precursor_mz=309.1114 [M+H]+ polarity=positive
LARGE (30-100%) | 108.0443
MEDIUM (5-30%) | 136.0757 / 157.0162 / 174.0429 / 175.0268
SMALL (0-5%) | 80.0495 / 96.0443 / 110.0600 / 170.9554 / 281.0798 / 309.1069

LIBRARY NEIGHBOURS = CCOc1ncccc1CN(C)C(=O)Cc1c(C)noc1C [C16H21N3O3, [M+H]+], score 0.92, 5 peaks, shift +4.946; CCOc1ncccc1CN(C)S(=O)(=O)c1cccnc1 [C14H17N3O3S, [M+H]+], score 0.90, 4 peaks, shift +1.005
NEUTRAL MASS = 308.1040
CANDIDATE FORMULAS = C7H16F4N6OS (-0.4 ppm), C14H17ClN4O2 (+0.4 ppm), C12H13FN6O3 (+2.6 ppm); 27 CHNOPSFCl formulas within 5 ppm
FORMULA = C14H17ClN4O2
FRAGMENTS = 174.0429 C6H9ClN3O+; 157.0162 C6H6ClN2O+; 136.0757 C8H10NO+; 110.0600 C6H8NO+; 108.0443 C6H6NO+
NAME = 4-CHLORO-N-[(2-ETHOXYPYRIDIN-3-YL)METHYL]-1-ETHYL-1H-PYRAZOLE-3-CARBOXAMIDE
SMILES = c1ccc(CNC(=O)c2nn(CC)cc2Cl)c(OCC)n1
INSTRUMENT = Orbitrap ID-X
COLLISION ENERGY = NCE 30
